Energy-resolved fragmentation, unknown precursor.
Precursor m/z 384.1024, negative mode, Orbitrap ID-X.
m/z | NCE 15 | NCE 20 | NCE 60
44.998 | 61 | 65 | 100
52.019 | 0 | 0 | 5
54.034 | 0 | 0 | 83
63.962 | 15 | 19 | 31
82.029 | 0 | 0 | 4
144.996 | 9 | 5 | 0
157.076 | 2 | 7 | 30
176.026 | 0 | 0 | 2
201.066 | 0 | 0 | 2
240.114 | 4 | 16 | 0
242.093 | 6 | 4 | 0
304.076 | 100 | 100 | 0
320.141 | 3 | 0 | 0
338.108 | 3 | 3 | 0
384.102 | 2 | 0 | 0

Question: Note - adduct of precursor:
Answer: [M-H]-
Question: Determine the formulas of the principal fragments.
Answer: 304.076 C14H14N3O3S-; 240.114 C14H14N3O-; 63.962 O2S-; 54.034 C3H4N-
Question: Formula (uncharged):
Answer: C19H19N3O4S
Question: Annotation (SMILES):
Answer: Cn1nc(-c2ccccc2)cc1C(=O)N1CC(S(=O)(=O)Cc2ccco2)C1
